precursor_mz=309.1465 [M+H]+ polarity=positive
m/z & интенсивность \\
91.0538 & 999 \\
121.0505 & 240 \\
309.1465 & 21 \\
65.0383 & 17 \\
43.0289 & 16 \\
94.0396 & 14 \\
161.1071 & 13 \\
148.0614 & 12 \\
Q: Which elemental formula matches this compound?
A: C16H16N6O
Q: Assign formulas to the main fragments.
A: 121.0505 C5H5N4+; 91.0538 C7H7+
Q: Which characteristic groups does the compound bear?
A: lactam, benzene ring, piperazine
Q: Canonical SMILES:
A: c1nnc2ccc(N3CCN(Cc4ccccc4)C(=O)C3)nn12
Q: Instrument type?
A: Orbitrap ID-X
Q: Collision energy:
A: NCE 60%
